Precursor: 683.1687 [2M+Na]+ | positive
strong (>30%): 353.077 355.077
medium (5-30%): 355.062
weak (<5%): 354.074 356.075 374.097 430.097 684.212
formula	C16H15ClN4O2
instrument	Bruker timsTOF Pro 2
collision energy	20 eV
ccs	240.6
